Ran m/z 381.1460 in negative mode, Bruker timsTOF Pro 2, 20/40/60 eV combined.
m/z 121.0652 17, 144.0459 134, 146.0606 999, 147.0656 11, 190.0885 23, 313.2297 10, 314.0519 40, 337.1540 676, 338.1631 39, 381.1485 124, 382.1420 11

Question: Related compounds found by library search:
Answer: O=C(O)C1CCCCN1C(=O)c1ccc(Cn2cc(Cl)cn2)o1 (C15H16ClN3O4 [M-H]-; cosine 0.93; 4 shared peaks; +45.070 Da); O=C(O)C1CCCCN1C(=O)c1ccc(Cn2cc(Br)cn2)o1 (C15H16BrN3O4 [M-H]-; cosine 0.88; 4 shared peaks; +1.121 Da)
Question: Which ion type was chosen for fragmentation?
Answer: [M-H]-
Question: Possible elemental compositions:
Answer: C21H22N2O5 (+1.1 ppm), C9H25F3N8OS2 (-3.2 ppm), C15H27ClN2O7 (+6.8 ppm), C10H23F4N6O3P (+7.2 ppm), C15H28Cl2F4N2 (-8.6 ppm); 110 CHNOPSFCl formulas within 10 ppm
Question: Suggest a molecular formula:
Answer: C21H22N2O5
Question: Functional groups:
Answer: carboxylic acid, amide, lactam, methoxy, benzene ring
Question: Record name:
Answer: 2-methoxy-5-{[3-(2-oxo-1,2,3,4-tetrahydroquinolin-1-yl)propanamido]methyl}benzoic acid
Question: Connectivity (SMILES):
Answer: COc1ccc(CNC(=O)CCN2C(=O)CCc3ccccc32)cc1C(=O)O
